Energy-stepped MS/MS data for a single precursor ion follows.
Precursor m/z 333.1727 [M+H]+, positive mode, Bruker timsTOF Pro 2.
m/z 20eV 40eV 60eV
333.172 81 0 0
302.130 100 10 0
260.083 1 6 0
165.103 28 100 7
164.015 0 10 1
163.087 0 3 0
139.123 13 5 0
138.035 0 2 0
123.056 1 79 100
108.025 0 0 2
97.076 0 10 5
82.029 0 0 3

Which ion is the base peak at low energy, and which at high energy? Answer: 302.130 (C16H17FN3O2+) and 123.056 (C6H7N2O+), respectively.
Q: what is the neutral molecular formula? C17H21FN4O2
Give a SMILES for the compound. CCCn1nc(C)c(C(=O)Nc2ccc(F)c(C(=O)NC)c2)c1C
